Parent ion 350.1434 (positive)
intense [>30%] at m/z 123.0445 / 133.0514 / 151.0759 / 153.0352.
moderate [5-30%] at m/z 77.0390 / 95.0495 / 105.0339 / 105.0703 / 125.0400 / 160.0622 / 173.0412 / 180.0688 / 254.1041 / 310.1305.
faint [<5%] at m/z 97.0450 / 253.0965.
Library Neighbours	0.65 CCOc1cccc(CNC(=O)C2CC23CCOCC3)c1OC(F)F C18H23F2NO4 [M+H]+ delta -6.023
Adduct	[M+H]+
Candidate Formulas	C12H25F2NO6S (-2.7 ppm), C10H25ClFN5O3S (+3.0 ppm), C16H17F2N5O2 (+3.1 ppm), C14H27Cl2F2NO2 (-7.4 ppm); 63 CHNOPSFCl formulas within 10 ppm
Formula	C16H17F2N5O2
Fragments	153.0352 C8H6FO2+, 151.0759 C9H11O2+, 133.0514 C6H5N4+
Groups	benzene ring; pyrazole; pyrimidine
Smiles	CCOc1cccc(CNc2ncnc3c2cnn3C)c1OC(F)F
Instrument	Bruker timsTOF Pro 2
Collision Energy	40 eV
Ccs	177.1
